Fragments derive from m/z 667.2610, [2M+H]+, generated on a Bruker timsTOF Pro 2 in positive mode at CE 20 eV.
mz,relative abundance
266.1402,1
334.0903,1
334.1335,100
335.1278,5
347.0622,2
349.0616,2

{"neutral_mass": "333.1259", "formula": "C15H19N5O2S", "precursor_ion": "C30H39N10O4S2+", "fragments": "334.1335 C15H20N5O2S+", "smiles": "CC(C)c1nnc2n1CCN(C(=O)c1ccc(C(N)=O)s1)C2C", "name": "5-[8-methyl-3-(propan-2-yl)-5H,6H,7H,8H-[1,2,4]triazolo[4,3-a]pyrazine-7-carbonyl]thiophene-2-carboxamide"}
